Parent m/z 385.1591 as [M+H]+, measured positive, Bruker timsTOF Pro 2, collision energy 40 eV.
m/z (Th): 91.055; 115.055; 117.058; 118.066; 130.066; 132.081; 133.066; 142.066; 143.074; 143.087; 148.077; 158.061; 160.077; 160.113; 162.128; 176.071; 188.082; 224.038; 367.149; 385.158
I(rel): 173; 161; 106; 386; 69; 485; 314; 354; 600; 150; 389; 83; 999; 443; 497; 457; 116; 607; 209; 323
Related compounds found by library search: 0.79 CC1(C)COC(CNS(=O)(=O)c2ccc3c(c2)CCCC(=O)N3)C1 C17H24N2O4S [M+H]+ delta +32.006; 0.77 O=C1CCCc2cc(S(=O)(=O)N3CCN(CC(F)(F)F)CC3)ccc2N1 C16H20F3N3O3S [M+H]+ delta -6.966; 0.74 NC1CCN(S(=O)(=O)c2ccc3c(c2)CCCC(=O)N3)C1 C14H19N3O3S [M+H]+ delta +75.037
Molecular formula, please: C21H24N2O3S
Do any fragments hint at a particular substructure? 91.055 = benzyl/tropylium
Elucidated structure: c1cc2c(cc1S(=O)(=O)N1CCC(Cc3ccccc3)C1)CCCC(=O)N2
